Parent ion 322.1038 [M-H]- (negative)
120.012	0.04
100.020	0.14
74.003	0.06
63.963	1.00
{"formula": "C15H18FN3O2S", "fragments": "120.012 C3H6NO2S-, 63.963 O2S-", "rdbe": "8", "smiles": "N#Cc1ccc(CN2CCC(S(=O)(=O)NC3CC3)C2)c(F)c1", "instrument": "Bruker timsTOF Pro 2", "collision_energy": "60 eV", "ccs": "175.8"}
